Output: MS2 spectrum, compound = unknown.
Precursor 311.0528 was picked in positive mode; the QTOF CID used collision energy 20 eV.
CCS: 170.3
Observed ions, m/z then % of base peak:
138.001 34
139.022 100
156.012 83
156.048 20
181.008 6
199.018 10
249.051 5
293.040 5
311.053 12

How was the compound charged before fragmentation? [M+H]+. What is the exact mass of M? 310.0446. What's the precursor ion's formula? C13H15N2O3S2+. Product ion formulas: 199.018 C7H7N2O3S+, 156.048 C7H10NOS+, 156.012 C6H6NO2S+, 139.022 C7H7OS+, 138.001 C6H4NOS+. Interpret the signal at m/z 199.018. C7H7N2O3S+. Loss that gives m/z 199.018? C6H8S. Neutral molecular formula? C13H14N2O3S2. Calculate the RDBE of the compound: 8. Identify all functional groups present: carboxylic acid, amide, thiophene, thiazole. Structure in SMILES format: CCc1ccc(C(=O)NCCc2nc(C(=O)O)cs2)s1.
